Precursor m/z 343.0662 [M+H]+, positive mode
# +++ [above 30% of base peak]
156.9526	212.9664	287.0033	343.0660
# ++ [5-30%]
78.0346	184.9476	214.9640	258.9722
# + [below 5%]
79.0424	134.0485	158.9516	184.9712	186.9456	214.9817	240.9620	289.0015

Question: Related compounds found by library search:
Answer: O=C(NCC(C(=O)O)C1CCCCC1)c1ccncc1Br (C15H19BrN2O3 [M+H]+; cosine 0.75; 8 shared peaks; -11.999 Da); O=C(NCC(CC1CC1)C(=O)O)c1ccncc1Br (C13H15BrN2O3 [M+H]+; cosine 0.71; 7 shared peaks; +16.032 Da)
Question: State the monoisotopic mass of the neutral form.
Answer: 342.0579
Question: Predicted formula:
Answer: C14H19BrN2O3
Question: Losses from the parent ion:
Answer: C4H8 (butene) to 287.0033
Question: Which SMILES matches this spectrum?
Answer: CCOC(=O)CN(C(=O)c1ccncc1Br)C(C)(C)C
Question: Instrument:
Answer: Bruker timsTOF Pro 2
Question: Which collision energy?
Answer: 20/40/60 eV combined
Question: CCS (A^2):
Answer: 172.2
